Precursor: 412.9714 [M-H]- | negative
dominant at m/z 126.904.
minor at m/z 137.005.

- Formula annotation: C16H15IO3S
- Which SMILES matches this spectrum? c1c(CC(=O)O)ccc(OC)c1SCc1ccccc1I
- Common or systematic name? {3-[(2-iodobenzyl)sulfanyl]-4-methoxyphenyl}acetic acid
- Instrument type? Orbitrap ID-X
- Which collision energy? stepped or merged NCE 15/20/60
